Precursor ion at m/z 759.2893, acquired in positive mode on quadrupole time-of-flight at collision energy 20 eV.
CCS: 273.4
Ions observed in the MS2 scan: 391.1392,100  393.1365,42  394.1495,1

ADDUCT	[2M+Na]+
FORMULA	C18H25ClN2O4
PRECURSOR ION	C36H50Cl2N4NaO8+
FRAGMENTS	391.1392 C18H25ClN2NaO4+
